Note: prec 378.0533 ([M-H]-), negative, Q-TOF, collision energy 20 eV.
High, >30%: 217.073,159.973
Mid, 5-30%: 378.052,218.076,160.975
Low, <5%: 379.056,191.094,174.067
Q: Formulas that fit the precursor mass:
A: C19H10FN3O5 (+0.3 ppm), C16H15Cl2N5O2 (+0.8 ppm), C11H20ClF2N3O3S2 (+0.8 ppm), C18H15ClFNO5 (-4.5 ppm); 158 CHNOPSFCl formulas within 10 ppm
Q: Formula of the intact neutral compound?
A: C16H15Cl2N5O2
Q: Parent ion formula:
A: C16H14Cl2N5O2-
Q: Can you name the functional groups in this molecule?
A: amide; benzene ring; pyrrolidine; aryl chloride
Q: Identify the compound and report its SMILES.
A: Nc1nccnc1C(=O)N1CCCC1C(=O)Nc1cc(Cl)cc(Cl)c1
